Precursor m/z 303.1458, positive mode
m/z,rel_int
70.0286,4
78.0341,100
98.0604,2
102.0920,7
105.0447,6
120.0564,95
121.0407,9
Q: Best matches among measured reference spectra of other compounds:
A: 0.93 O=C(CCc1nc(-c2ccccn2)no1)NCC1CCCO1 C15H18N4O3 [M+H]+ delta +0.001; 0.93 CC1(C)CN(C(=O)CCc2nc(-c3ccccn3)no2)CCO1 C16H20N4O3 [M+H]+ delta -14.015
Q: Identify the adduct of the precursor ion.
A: [M+H]+
Q: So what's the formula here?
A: C15H18N4O3
Q: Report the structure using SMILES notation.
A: CC1COCCN1C(=O)CCc1nc(-c2ccccn2)no1
Q: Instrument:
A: Bruker timsTOF Pro 2
Q: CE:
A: 60 eV
Q: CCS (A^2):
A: 164.2
